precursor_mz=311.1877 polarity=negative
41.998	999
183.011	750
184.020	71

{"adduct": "[M-H]-", "neutral_mass": "312.1950", "candidate_formulas": "C18H24N4O (-0.1 ppm), C8H22F2N10O (+1.2 ppm), C18H32S2 (+1.4 ppm), C10H28N6O3S (+2.0 ppm); 11 CHNOPSFCl formulas within 5 ppm", "formula": "C18H24N4O", "rdbe": "9", "smiles": "Cc1[nH]ncc1CNC(=O)NC1CCC(c2ccccc2)CC1", "instrument": "Orbitrap ID-X", "collision_energy": "NCE 60"}
